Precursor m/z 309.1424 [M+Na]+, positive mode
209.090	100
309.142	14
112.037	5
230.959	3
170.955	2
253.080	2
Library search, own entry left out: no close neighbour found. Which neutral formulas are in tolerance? C19H20F2 (-0.4 ppm), C13H22N2O5 (+1.1 ppm), C10H23FN2O6 (-2.9 ppm), C8H23ClN6O3 (+4.1 ppm), C16H21F3O (-4.4 ppm); 10 CHNOPSFCl formulas within 5 ppm. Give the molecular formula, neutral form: C13H22N2O5. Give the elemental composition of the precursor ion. C13H22N2NaO5+. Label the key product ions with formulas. 209.090 C8H14N2NaO3+; 112.037 C3H7NNaO2+. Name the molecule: Boc-ala-pro-oh. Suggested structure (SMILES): CC(NC(=O)OC(C)(C)C)C(=O)N1CCCC1C(=O)O. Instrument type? Orbitrap ID-X. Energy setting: 20% (normalized).
